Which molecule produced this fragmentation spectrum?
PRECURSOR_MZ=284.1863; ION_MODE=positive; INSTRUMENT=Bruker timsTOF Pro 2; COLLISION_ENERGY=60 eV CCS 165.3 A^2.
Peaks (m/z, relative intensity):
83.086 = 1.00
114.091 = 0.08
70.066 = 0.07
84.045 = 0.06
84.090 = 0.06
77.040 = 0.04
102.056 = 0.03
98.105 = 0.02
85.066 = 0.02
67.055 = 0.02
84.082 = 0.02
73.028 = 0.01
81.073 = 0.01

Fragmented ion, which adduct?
[M+H]+
Identify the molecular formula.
C15H25NO4
Deduced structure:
O=C(O)CCN(C(=O)C1CCCCC1)C1CCOCC1
Known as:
3-[1-cyclohexyl-N-(oxan-4-yl)formamido]propanoic acid
